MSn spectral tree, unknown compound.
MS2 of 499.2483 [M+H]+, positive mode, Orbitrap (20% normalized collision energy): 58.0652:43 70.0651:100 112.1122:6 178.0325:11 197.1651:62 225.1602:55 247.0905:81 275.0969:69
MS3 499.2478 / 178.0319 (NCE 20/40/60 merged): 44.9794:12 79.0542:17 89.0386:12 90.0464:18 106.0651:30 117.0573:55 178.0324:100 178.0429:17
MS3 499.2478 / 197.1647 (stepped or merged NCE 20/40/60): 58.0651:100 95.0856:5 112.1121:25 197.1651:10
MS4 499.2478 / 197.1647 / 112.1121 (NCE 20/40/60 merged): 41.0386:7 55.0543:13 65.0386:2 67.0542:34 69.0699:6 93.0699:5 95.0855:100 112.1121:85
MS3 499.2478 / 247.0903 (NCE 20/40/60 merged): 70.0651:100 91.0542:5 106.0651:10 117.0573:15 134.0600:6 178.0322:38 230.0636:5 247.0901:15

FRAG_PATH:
C25H35N6O3S+, minus C14H14N4O2S gives C11H21N2O+, minus C4H7NO gives C7H14N+
Elemental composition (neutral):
C25H34N6O3S
Assign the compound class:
Organic acids and derivatives > Carboxylic acids and derivatives > Amino acids, peptides, and analogues
Structure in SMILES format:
CNC(C)C(=O)NC(C(=O)N1CCCC1C(=O)Nc1snnc1-c1ccccc1)C1CCCCC1
